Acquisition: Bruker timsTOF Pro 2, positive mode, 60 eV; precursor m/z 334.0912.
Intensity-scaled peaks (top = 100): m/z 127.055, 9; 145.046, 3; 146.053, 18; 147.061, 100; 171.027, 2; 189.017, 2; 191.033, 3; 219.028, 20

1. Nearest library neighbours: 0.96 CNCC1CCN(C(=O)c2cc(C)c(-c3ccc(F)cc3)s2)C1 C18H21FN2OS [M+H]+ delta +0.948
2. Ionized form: [M+H]+
3. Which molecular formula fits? C17H16FNO3S
4. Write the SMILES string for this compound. Cc1cc(C(=O)N2CCC(C(=O)O)C2)sc1-c1ccc(F)cc1
